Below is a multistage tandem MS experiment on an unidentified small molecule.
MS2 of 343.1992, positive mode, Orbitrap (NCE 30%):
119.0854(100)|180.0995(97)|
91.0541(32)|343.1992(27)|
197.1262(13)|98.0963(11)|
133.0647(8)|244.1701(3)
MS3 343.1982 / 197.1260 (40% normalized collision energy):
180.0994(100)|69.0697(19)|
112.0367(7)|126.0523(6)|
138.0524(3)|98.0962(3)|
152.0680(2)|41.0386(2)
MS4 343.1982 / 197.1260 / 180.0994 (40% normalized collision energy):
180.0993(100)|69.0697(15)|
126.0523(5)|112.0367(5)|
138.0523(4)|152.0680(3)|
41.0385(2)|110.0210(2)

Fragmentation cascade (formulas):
C18H26F3N2O+, minus C10H10O gives C8H16F3N2+, minus H3N gives C8H13F3N+
{"adduct": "[M+H]+", "formula": "C18H25F3N2O", "smiles": "CCC(C(=O)NCC1CCN(CC(F)(F)F)CC1)c1ccccc1"}
